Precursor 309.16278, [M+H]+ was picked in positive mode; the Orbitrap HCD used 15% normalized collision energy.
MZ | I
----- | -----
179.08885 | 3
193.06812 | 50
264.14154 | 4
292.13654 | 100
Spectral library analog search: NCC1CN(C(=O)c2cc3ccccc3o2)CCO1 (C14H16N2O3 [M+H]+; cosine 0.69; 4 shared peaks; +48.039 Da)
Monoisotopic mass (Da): 308.1558
Formula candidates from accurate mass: C15H26ClFO3 (+0.2 ppm), C16H24N2O2S (-1.1 ppm), C11H25ClN6S (+1.7 ppm), C13H22F2N2O4 (+2.4 ppm), C18H25ClO2 (+3.9 ppm); 13 CHNOPSFCl formulas within 5 ppm
What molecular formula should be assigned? C16H24N2O2S
What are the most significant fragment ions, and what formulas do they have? 292.13654 C16H22NO2S+, 264.14154 C15H22NOS+, 193.06812 C11H13OS+
What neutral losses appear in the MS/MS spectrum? H3N (ammonia) to 292.13654; CH3NO (formamide (or NH3 + CO)) to 264.14154
What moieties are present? amide, thiophene
Structure, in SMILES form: CC(C)N(CC(N)=O)C(=O)c1csc(C2CCCCC2)c1
